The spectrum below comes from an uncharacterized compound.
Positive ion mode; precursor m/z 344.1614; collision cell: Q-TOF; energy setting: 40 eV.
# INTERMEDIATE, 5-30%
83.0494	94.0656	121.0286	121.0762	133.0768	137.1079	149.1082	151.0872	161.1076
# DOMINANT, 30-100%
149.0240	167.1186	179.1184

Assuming [M+H]+, subtracting the adduct gives 344.1614 - 1.0073 = 343.1541 Da for the neutral.
Neutral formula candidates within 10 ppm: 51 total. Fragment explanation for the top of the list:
C15H22FN3O5 -0.7 ppm, 100%
C11H21N9O2S +0.7 ppm, 100%
C18H21N3O4 +2.7 ppm, 100%
C13H22ClN7O2 +5.2 ppm, 100%
Tie-break: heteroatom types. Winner C18H21N3O4 (+2.7 ppm, RDBE 10); runner-up C15H22FN3O5 needs more element kinds.
Explained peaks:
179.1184 C10H15N2O+, loss of C8H7NO3
167.1186 C9H15N2O+, loss of C9H7NO3
151.0872 C8H11N2O+, loss of C10H11NO3
149.1082 C9H13N2+, loss of C9H9NO4
149.0240 C8H5O3+, loss of C10H17N3O
Putative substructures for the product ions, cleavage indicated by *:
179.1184 *CC1CCOC1c1ccnn1CC
167.1186 *C1CCOC1c1ccnn1CC
149.0240 *C(=O)c1cccc(C(=O)O)c1
Structure: CCn1nccc1C1OCCC1CNC(=O)c1cccc(C(=O)O)c1 (C18H21N3O4).
